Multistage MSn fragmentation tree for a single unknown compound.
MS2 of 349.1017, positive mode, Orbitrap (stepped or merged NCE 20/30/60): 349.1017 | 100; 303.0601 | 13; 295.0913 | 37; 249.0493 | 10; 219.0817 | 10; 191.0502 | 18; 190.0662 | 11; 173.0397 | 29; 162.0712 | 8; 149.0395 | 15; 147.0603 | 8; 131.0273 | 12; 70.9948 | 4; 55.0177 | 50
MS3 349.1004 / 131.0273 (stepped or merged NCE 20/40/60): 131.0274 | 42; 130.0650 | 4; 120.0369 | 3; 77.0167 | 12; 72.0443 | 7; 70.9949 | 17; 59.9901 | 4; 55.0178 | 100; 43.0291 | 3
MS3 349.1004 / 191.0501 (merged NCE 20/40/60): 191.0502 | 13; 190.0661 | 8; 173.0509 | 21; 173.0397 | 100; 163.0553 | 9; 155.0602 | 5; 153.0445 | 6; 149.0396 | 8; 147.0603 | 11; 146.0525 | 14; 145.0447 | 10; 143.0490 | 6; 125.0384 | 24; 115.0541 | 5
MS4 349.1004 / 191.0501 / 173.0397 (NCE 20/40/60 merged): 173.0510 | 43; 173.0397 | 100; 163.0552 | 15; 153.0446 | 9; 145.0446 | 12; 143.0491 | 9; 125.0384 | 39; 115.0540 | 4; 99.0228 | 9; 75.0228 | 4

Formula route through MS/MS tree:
C17H18FN2O3S+, minus C13H11FO2 gives C4H7N2OS+
C17H18FN2O3S+, minus C6H10N2OS gives C11H8FO2+, minus H2O gives C11H6FO+
What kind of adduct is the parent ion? [M+H]+
What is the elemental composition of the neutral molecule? C17H17FN2O3S
Structure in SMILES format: CCOC(=O)C1=C(C)N=C2SCCC(=O)N2C1c1cccc(F)c1
So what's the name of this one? ethyl 6-(3-fluorophenyl)-8-methyl-4-oxo-3,4-dihydro-2H,6H-pyrimido[2,1-b][1,3]thiazine-7-carboxylate
